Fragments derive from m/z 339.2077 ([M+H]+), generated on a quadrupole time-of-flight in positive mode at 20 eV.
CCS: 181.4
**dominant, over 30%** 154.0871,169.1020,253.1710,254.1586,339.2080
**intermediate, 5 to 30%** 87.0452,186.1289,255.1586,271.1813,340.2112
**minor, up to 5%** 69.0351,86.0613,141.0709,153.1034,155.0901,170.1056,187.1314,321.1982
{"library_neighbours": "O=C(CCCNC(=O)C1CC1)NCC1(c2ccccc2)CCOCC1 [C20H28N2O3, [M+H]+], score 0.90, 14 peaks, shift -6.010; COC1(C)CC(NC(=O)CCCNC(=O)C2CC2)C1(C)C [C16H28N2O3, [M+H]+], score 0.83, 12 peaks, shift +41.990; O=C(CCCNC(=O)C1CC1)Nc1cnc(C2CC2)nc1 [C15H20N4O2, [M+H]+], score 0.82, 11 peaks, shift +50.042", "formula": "C21H26N2O2", "fragments": "253.1710 C17H21N2+; 169.1020 C13H13+; 154.0871 C8H12NO2+", "smiles": "C(c1ccc2ccccc2c1)C(C)NC(=O)CCCNC(=O)C1CC1"}
